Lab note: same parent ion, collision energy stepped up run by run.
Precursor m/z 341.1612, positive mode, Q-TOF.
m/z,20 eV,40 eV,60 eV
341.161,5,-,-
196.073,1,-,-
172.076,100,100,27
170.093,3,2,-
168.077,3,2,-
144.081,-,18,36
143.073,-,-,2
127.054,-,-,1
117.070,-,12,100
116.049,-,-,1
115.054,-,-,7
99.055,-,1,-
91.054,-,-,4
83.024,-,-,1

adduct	[M+H]+
fragments	172.076 C11H10NO+; 144.081 C10H10N+
formula	C18H20N4O3
smiles	Cc1nnc(C2CN(C(=O)c3cc4c(C)c(C)ccc4[nH]3)CCO2)o1
